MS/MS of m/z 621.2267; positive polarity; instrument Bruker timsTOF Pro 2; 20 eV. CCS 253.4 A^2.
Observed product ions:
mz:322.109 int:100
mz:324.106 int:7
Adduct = [2M+Na]+
Neutral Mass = 299.1191
Formula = C14H21NO4S
Precursor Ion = C28H42N2NaO8S2+
Fragments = 322.109 C14H21NNaO4S+
